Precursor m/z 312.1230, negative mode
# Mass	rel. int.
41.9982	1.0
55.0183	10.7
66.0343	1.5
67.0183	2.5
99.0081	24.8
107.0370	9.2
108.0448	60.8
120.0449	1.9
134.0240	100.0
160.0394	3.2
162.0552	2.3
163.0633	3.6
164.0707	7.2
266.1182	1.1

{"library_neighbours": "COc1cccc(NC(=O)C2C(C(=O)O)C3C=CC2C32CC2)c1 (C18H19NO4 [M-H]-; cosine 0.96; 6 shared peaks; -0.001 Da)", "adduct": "[M-H]-", "neutral_mass": "313.1314", "candidate_formulas": "C13H28ClNOS2 (+0.6 ppm), C11H16FN7O3 (+1.3 ppm), C18H19NO4 (-3.6 ppm); 20 CHNOPSFCl formulas within 5 ppm", "formula": "C18H19NO4", "fragments": "134.0240 C7H4NO2-, 108.0448 C6H6NO-, 107.0370 C6H5NO-, 99.0081 C4H3O3-, 55.0183 C3H3O-", "smiles": "O=C(O)CCC(=O)Nc1cccc(OCCc2ccccc2)c1", "instrument": "Orbitrap ID-X", "collision_energy": "60% (normalized)"}
